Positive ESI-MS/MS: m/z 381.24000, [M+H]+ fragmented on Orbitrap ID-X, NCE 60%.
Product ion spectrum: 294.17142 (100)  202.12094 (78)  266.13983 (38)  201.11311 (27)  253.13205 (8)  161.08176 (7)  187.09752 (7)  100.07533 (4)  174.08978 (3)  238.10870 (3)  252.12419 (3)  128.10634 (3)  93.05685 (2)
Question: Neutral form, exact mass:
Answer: 380.2325
Question: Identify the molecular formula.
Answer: C21H28N6O
Question: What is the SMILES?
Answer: c1nc(NCCCN2CCOCC2)c2c(C)c(C)n(Cc3ccncc3)c2n1
Question: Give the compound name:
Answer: 5,6-dimethyl-N-[3-(morpholin-4-yl)propyl]-7-(pyridin-4-ylmethyl)-7H-pyrrolo[2,3-d]pyrimidin-4-amine
